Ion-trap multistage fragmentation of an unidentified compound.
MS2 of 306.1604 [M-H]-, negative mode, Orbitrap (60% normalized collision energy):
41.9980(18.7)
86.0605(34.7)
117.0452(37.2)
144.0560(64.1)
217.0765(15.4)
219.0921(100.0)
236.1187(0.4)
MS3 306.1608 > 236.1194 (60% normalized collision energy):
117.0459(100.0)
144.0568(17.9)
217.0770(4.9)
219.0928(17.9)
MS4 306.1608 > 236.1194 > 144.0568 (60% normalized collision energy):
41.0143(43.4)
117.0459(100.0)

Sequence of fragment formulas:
C19H20N3O- -(C4H6O)-> C15H14N3- -(C7H8)-> C8H6N3-
1. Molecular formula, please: C19H21N3O
2. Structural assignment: CC(C)C(=O)NC(Cc1ccccc1)c1nc2ccccc2[nH]1
